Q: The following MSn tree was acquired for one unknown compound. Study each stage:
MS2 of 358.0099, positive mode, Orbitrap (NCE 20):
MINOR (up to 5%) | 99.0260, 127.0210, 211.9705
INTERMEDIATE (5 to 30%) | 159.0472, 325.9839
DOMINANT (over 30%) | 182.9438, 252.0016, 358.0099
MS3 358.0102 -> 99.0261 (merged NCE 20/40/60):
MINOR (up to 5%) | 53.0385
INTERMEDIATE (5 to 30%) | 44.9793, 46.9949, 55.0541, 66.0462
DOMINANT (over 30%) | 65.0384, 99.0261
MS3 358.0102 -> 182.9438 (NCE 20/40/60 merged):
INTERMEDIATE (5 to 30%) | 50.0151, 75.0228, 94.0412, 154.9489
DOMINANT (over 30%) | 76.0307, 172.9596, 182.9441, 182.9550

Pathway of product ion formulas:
C14H17BrNO3S+ -(C9H10BrNO3)-> C5H7S+
C14H17BrNO3S+ -(C7H13NO2S)-> C7H4BrO+
- Determine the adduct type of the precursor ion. [M+H]+
- Top-ranked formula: C14H16BrNO3S
- Connectivity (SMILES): C1CN(C(=O)c2cccc(Br)c2)CC1SCC(=O)OC
